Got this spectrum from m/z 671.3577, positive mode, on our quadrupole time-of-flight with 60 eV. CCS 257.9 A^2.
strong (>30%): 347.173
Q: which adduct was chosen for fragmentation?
[2M+Na]+
So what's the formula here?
C20H24N2O2
Formula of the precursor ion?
C40H48N4NaO4+
Write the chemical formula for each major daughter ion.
347.173 C20H24N2NaO2+
